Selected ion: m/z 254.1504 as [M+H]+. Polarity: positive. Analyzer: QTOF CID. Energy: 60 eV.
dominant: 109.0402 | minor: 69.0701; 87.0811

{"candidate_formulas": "C12H19N3O3 (+1.9 ppm), C9H20FN3O4 (-2.6 ppm), C10H24NO4P (-4.6 ppm), C12H19F4N (-8.8 ppm), C12H22ClF2N (+8.8 ppm); 9 CHNOPSFCl formulas within 10 ppm", "formula": "C12H19N3O3", "groups": "ester; amide; methoxy; pyrazole", "name": "methyl 3-methyl-3-[(3-methyl-1H-pyrazol-5-yl)formamido]pentanoate", "smiles": "CCC(C)(CC(=O)OC)NC(=O)c1cc(C)n[nH]1"}
